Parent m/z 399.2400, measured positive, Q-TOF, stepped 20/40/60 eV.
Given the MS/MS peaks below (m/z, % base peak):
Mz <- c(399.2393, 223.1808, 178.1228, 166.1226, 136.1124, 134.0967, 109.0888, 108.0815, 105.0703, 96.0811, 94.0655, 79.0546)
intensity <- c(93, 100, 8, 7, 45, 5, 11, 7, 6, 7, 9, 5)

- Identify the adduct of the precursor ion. [M+H]+
- What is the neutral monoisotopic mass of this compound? 398.2318
- Which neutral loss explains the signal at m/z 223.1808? C9H8N2O2
- What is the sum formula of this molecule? C22H30N4O3
- Proposed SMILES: CCN1CC2(CCN(Cc3nnc(-c4cccc(OC)c4)o3)CC2)C2COCC21
